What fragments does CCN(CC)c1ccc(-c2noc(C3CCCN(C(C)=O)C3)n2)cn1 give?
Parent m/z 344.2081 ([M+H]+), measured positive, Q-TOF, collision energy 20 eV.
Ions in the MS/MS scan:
idx | Ion m/z | intensity | annotation
:-: | :-: | :-: | :-:
1 | 84.081 | 0.04 | C5H10N+
2 | 112.076 | 0.21 | C6H10NO+
3 | 126.092 | 0.13 | C7H12NO+
4 | 154.087 | 0.64 | 
5 | 166.069 | 0.03 | 
6 | 191.130 | 0.27 | C10H15N4+
7 | 302.199 | 0.02 | C16H24N5O+
8 | 344.209 | 1.00 | C18H26N5O2+
